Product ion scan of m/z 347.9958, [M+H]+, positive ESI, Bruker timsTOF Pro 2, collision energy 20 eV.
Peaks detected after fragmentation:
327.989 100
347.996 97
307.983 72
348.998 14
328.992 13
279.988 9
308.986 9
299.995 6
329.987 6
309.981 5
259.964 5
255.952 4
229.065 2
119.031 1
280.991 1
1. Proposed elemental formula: C12H9BrF3N3O
2. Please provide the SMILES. O=C(Nc1nc2cc(Br)c(F)cc2[nH]1)C1(C(F)F)CC1
3. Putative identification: N-(5-bromo-6-fluoro-1H-1,3-benzodiazol-2-yl)-1-(difluoromethyl)cyclopropane-1-carboxamide
